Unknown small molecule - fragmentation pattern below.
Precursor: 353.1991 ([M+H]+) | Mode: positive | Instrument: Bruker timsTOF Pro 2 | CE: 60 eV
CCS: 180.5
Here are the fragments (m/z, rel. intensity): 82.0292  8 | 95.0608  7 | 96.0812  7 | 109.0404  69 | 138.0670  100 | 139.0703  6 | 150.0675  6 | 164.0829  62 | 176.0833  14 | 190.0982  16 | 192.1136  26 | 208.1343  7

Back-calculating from [M+H]+, 353.1991 - 1.0073 yields a neutral mass of 352.1918 Da.
Taking C17H25FN4O3 from the 40 candidates at 10 ppm (+2.1 ppm error, RDBE 7).
Given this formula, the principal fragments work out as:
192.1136 C10H14N3O+, loss of C7H12FNO2
96.0812 C6H10N+, loss of C11H16FN3O3
95.0608 C5H7N2+, loss of C12H19FN2O3
82.0292 C4H4NO+, loss of C13H22FN3O2
Structural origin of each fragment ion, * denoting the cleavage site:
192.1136 *C1CCN(c2nccc(OC)n2)CC1
With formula C17H25FN4O3, the structure that explains the spectrum is COc1ccnc(N2CCC(C(=O)N3CCCC(F)(CO)C3)CC2)n1.
